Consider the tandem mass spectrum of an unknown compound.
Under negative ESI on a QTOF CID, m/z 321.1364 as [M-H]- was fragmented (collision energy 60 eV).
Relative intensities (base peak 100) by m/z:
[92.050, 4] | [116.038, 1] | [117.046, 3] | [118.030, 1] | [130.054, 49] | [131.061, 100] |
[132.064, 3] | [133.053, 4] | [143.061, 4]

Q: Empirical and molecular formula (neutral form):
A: C18H18N4O2
Q: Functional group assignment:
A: amide; benzene ring; imidazole
Q: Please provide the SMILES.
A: CC(=O)Nc1ccc(C(=O)NCCc2nc3ccccc3[nH]2)cc1
